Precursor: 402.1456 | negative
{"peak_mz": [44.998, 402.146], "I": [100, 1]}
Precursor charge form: [M+HCOO]-. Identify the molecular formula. C19H20FN3O3. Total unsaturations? 11. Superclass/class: Organoheterocyclic compounds > Quinolines and derivatives > Quinoline carboxylic acids. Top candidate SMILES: C1C2CN(c3cc4c(cc3F)c(=O)c(C(=O)O)cn4C3CC3)C1CN2C. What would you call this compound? Danofloxacin. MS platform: Orbitrap ID-X. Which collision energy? stepped or merged NCE 15/20/60.
